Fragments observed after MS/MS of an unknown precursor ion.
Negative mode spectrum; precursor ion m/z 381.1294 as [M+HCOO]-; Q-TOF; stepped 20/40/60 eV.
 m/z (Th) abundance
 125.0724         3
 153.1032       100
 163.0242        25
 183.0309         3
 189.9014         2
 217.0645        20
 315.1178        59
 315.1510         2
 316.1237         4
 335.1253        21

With [M+HCOO]- as the ion type, we get M = 381.1294 - 44.9982 = 336.1312.
64 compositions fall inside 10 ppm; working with C14H22F2N2O3S (-2.2 ppm; RDBE 4).
Peak-by-peak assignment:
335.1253 C14H21F2N2O3S-, loss of formic acid from the adduct (CH2O2)
315.1178 C14H20FN2O3S-, loss of CH3FO2
153.1032 C8H13N2O-, loss of C7H10F2O4S
Pieces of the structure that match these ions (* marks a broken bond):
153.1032 *N1CCCC1C(=O)NC1CC1
Formula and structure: C14H22F2N2O3S; O=C(NC1CC1)C1CCCN1S(=O)(=O)CC1CCCC1(F)F
